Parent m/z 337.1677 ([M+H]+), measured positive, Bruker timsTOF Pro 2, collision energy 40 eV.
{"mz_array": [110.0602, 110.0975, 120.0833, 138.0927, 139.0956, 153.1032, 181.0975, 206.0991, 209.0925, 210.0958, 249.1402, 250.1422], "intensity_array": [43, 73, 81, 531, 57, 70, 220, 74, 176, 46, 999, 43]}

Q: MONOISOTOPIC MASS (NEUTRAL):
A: 336.1598
Q: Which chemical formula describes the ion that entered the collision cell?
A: C16H22FN4O3+
Q: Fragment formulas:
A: 249.1402 C14H18FN2O+, 209.0925 C10H13N2O3+, 181.0975 C9H13N2O2+
Q: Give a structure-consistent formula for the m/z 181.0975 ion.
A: C9H13N2O2+
Q: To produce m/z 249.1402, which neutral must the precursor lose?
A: C2H4N2O2
Q: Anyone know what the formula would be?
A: C16H21FN4O3
Q: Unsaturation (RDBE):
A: 8
Q: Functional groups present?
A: amide, tertiary amine, urea, benzene ring, piperidine, aryl fluoride
Q: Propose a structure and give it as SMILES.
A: CC(C(=O)NC(N)=O)N1CCC(C(=O)Nc2ccc(F)cc2)CC1
Q: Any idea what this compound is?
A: 1-[1-(carbamoylamino)-1-oxopropan-2-yl]-N-(4-fluorophenyl)piperidine-4-carboxamide
